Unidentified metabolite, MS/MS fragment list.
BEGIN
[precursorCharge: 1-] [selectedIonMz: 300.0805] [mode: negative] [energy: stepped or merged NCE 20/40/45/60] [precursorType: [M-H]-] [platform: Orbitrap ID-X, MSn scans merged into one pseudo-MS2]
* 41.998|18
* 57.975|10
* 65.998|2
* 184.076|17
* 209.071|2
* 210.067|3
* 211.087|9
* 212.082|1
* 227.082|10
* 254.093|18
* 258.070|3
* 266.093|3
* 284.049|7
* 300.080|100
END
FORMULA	C15H15N3O2S
SMILES	CSc1nc(=O)c2c([nH]1)NC(=O)CC2c1ccc(C)cc1
